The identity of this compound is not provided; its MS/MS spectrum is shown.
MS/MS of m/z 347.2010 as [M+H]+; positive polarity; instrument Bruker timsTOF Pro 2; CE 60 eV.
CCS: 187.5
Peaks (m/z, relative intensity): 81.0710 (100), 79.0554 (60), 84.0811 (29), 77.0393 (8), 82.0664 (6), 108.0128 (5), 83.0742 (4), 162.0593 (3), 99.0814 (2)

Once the [M+H]+ adduct is accounted for, M = 347.2010 - 1.0073 = 346.1937 Da.
Formula: C16H30N2O4S, +3.2 ppm, RDBE 3 (one of 36 candidates at 10 ppm).
MS2 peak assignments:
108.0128 C2H6NO2S+, loss of C14H25NO2
84.0811 C5H10N+, loss of C11H21NO4S; tetrahydropyridinium (piperidine type)
83.0742 C5H9N+, loss of C11H22NO4S
82.0664 C5H8N+, loss of C11H23NO4S
81.0710 C6H9+, loss of C10H22N2O4S
79.0554 C6H7+, loss of C10H24N2O4S
77.0393 C6H5+, loss of C10H26N2O4S
Assigned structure CC(C)OC1CC(NC(=O)C2CCN(S(C)(=O)=O)CC2)C1(C)C; molecular formula C16H30N2O4S.
